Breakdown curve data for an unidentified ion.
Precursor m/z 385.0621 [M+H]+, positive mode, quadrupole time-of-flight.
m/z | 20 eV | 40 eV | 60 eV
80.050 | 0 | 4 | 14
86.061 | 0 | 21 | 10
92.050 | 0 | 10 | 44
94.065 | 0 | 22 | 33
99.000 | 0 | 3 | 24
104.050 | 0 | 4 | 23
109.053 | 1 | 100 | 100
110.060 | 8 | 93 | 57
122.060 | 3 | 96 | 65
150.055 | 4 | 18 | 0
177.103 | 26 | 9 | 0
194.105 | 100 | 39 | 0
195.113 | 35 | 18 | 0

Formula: C16H17ClN2O5S
Smiles: CCNC(=O)COc1cccc(NS(=O)(=O)c2cccc(Cl)c2O)c1
